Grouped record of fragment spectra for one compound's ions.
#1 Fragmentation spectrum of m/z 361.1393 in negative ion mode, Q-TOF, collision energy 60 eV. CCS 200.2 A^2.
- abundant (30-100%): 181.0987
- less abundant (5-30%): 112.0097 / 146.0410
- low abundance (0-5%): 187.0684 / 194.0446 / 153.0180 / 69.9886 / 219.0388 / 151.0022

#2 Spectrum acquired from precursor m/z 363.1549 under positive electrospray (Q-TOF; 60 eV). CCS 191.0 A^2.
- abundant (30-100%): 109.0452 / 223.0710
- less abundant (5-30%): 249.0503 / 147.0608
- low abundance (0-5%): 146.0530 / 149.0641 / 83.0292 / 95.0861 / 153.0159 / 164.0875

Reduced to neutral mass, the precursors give 362.1466 from 361.1393 as [M-H]-, 362.1476 from 363.1549 as [M+H]+.
Formula: C19H23FN2O2S
Fragments: from the [M+H]+ precursor, 249.0503 C12H10FN2OS+; 223.0710 C11H12FN2S+; 109.0452 C7H6F+; 95.0861 C7H11+
Name: N-{5-[(4-fluorophenyl)methyl]-4-methyl-1,3-thiazol-2-yl}-2,6-dimethyloxane-4-carboxamide
Smiles: Cc1nc(NC(=O)C2CC(C)OC(C)C2)sc1Cc1ccc(F)cc1
